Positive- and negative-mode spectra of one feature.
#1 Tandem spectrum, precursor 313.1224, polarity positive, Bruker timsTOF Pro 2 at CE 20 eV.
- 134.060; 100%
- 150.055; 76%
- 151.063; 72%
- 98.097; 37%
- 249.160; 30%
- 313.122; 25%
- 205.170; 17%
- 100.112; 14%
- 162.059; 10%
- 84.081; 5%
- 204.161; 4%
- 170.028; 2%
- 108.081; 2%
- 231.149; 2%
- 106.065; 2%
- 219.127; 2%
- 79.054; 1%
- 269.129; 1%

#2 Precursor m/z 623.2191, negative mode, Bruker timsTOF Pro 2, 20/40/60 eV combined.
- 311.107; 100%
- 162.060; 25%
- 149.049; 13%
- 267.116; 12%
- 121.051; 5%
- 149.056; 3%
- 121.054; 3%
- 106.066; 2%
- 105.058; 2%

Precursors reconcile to 312.1151 from 313.1224 as [M+H]+; 312.1132 from 623.2191 as [2M-H]-.
Proposed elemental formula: C14H20N2O4S
Which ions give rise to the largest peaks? from the [2M-H]- precursor, 311.107 C14H19N2O4S-, 267.116 C13H19N2O2S-, 162.060 C6H12NO2S-
Give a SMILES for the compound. CC1CCCN(S(=O)(=O)N(C)c2ccc(C(=O)O)cc2)C1
